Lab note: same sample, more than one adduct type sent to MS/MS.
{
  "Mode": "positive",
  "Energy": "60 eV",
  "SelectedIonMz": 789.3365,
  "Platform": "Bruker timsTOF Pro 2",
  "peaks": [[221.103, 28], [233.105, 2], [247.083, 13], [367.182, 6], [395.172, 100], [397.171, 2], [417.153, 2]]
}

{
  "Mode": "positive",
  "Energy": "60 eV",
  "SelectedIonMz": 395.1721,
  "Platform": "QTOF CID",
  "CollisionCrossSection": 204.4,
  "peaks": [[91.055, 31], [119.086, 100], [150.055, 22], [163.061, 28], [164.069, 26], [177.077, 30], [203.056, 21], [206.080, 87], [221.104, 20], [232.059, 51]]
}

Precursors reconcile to 394.1646 from 789.3365 as [2M+H]+, 394.1648 from 395.1721 as [M+H]+.
FORMULA: C21H22N4O4
FRAGMENTS: from the [M+H]+ precursor, 221.104 C10H13N4O2+, 203.056 C9H7N4O2+, 177.077 C8H9N4O+, 119.086 C9H11+, 91.055 C7H7+
SMILES: COc1ccc(-c2nnc(NC(=O)C3Cc4cc(C)c(C)cc4O3)[nH]2)c(OC)c1
NAME: N-[5-(2,4-dimethoxyphenyl)-4H-1,2,4-triazol-3-yl]-5,6-dimethyl-2,3-dihydro-1-benzofuran-2-carboxamide
